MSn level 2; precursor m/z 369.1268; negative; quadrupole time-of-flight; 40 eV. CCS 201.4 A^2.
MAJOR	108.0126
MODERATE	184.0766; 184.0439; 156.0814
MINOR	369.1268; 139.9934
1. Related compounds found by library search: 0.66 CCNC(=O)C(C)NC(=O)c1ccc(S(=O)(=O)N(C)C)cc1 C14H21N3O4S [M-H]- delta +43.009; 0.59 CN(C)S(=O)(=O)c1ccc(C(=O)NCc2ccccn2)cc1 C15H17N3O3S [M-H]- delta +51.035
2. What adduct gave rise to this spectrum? [M-H]-
3. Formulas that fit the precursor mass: C20H22N2O3S (-2.8 ppm), C13H22N8OS2 (-4.7 ppm), C9H23Cl2F3N8 (-9.2 ppm), C16H22N2O8 (-9.6 ppm); 108 CHNOPSFCl formulas within 10 ppm
4. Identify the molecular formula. C20H22N2O3S
5. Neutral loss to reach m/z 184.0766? C8H11NO2S
6. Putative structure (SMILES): CN(C)S(=O)(=O)c1cccc(C(=O)NC2C3CCc4ccccc4C32)c1
